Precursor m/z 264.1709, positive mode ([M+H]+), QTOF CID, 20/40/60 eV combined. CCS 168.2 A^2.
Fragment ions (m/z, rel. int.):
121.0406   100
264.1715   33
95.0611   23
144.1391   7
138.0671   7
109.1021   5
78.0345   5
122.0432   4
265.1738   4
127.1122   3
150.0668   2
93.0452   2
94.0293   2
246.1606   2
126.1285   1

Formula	C14H21N3O2
Smiles	CC(C)C1OCCC1CNC(=O)Nc1cccnc1
Name	3-{[(2R,3R)-2-(propan-2-yl)oxolan-3-yl]methyl}-1-(pyridin-3-yl)urea
